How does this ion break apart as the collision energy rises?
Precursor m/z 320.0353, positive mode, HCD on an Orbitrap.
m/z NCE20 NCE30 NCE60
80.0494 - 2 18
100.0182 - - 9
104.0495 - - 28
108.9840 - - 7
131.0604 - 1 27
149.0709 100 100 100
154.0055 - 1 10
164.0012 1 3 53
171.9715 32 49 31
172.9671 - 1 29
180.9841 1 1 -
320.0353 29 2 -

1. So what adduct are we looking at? [M+H]+
2. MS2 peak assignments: 171.9715 C7H4Cl2N+, 149.0709 C8H9N2O+, 131.0604 C8H7N2+, 104.0495 C7H6N+
3. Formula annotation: C15H11Cl2N3O
4. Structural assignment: Cc1cc(C)n(N=Cc2c(Cl)cccc2Cl)c(=O)c1C#N
